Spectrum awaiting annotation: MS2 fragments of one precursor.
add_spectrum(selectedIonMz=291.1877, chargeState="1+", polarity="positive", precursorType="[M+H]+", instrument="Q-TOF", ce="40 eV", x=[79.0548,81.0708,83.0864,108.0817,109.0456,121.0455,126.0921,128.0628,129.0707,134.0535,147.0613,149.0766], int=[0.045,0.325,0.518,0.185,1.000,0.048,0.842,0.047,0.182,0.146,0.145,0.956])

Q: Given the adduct [M+H]+, what is the neutral mass? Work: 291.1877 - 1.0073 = 290.1804 Da.
Candidates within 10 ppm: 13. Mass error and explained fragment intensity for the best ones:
C14H24F2N2O2 -0.6 ppm, 24%
C17H23FN2O +3.4 ppm, 81%
C9H22N8O3 -3.7 ppm, 24%
C10H20F2N8 +8.7 ppm, 32%
C12H26N4O2S +9.6 ppm, 24%
A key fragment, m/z 126.0921, matches C7H12NO+ derived from C17H23FN2O and has no counterpart in C10H20F2N8.
Chosen: C17H23FN2O. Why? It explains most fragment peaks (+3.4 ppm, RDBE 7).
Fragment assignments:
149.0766 C10H10F+, loss of C7H14N2O
147.0613 C10H8F+, loss of C7H16N2O
134.0535 C9H7F+, loss of C8H17N2O
126.0921 C7H12NO+, loss of C10H12FN
109.0456 C7H6F+, loss of C10H18N2O; fluorobenzyl
83.0864 C6H11+, loss of C11H13FN2O
81.0708 C6H9+, loss of C11H15FN2O
Here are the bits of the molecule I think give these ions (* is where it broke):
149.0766 *C1CC(c2ccc(F)cc2)C1
147.0613 *C1CC(c2ccc(F)cc2)C1
134.0535 *CC(C*)c1ccc(F)cc1
126.0921 *C1CCCC(C(N)=O)C1
Structure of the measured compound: 3-{[3-(4-fluorophenyl)cyclobutyl]amino}cyclohexane-1-carboxamide, C17H23FN2O, NC(=O)C1CCCC(NC2CC(c3ccc(F)cc3)C2)C1.
